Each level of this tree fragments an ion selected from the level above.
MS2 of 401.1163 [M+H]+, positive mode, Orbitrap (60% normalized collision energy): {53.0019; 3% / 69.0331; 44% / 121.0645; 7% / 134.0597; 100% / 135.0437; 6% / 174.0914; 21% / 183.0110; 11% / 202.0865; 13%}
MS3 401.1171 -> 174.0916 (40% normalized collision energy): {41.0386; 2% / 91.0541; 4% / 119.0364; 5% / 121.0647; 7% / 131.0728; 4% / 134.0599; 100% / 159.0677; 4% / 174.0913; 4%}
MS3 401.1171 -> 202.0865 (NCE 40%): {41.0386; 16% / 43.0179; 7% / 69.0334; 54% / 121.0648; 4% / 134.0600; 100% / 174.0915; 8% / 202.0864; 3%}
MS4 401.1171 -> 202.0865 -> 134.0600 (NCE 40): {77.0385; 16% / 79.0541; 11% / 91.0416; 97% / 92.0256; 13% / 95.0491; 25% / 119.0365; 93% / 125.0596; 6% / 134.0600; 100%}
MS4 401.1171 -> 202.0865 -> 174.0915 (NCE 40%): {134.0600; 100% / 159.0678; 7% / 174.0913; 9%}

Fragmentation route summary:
C20H21N2O5S+ -(C9H9NO4S)-> C11H12NO+
C20H21N2O5S+ -(C8H9NO3S)-> C12H12NO2+ -(C4H4O)-> C8H8NO+
C20H21N2O5S+ -(C8H9NO3S)-> C12H12NO2+ -(CO)-> C11H12NO+
- Assigned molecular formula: C20H20N2O5S
- Structure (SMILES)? COc1ccc(-c2nc(CCNC(=O)c3cccc(S(C)(=O)=O)c3)co2)cc1
